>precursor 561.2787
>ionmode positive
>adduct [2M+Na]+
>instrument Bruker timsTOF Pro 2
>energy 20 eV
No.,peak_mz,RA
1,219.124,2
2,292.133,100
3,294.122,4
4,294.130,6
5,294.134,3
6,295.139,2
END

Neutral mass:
269.1449
What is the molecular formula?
C14H23NO2S
